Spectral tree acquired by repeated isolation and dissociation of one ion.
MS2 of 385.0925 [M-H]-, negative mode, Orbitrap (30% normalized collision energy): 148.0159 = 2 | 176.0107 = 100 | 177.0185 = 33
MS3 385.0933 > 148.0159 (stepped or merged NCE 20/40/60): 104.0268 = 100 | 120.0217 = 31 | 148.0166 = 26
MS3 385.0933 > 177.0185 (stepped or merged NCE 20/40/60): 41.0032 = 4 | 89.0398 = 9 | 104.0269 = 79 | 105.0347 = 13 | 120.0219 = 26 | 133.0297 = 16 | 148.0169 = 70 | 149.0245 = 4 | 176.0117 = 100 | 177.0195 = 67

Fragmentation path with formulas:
C20H17O8- -(C12H13O5)-> C8H4O3-
C20H17O8- -(C11H12O4)-> C9H5O4-
Which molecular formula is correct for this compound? C20H18O8. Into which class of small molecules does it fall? Coumarinolignans. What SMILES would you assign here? COc1cc(C2Oc3cc4oc(=O)ccc4cc3OC2CO)cc(OC)c1O. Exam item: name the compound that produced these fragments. Moluccanin. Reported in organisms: Aleurites moluccanus.
